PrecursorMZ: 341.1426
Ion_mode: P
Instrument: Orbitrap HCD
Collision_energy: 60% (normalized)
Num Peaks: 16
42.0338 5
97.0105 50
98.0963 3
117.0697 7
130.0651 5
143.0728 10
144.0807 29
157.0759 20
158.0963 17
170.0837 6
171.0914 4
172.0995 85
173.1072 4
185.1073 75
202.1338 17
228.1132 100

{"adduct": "[M+H]+", "formula": "C18H20N4OS", "smiles": "Cn1nccc1-c1ccc(CCNC(=O)NCc2cccs2)cc1", "name": "1-{2-[4-(1-methyl-1H-pyrazol-5-yl)phenyl]ethyl}-3-[(thiophen-2-yl)methyl]urea"}
